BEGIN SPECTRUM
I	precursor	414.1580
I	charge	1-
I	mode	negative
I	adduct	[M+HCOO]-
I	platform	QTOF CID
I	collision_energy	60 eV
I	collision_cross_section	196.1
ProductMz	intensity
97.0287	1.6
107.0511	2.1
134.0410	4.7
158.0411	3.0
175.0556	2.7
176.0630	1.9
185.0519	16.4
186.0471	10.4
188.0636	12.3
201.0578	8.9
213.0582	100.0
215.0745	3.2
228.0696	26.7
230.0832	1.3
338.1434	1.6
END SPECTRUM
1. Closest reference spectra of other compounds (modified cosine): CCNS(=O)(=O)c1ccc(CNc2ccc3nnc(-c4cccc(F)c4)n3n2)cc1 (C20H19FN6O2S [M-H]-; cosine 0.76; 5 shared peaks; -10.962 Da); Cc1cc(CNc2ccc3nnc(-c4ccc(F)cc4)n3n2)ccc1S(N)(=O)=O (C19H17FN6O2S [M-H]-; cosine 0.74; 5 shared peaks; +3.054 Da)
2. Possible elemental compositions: C19H20FN5O2 (-0.8 ppm), C16H29F2NO2S2 (-2.7 ppm), C13H26Cl2FN7 (-3.5 ppm), C9H23F4N7O2S (+7.6 ppm); 59 CHNOPSFCl formulas within 10 ppm
3. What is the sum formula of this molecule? C19H20FN5O2
4. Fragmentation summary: 228.0696 C11H7FN5-, 215.0745 C11H8FN4-, 213.0582 C11H6FN4-
5. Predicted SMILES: OC1C2CC(CNc3ccc4nnc(-c5ccc(F)cc5)n4n3)C(C2)C1O
